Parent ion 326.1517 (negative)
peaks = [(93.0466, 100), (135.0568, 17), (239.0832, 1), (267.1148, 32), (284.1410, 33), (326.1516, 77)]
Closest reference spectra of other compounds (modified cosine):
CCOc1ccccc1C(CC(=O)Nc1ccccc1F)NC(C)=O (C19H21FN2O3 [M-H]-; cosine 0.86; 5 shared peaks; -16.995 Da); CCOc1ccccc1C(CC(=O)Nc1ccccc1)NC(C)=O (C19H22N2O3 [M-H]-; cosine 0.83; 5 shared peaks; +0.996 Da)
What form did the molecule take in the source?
[M-H]-
Molecular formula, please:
C18H21N3O3
Identify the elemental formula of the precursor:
C18H20N3O3-
Peak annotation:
284.1410 C16H18N3O2-, 267.1148 C16H15N2O2-, 135.0568 C7H7N2O-, 93.0466 C5H5N2-
Putative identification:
3-acetamido-3-(2-ethoxyphenyl)-N-(pyridin-4-yl)propanamide
Structure, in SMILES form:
CCOc1ccccc1C(CC(=O)Nc1ccncc1)NC(C)=O
Which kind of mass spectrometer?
Bruker timsTOF Pro 2
Collision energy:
20 eV
Collision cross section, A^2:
182.2
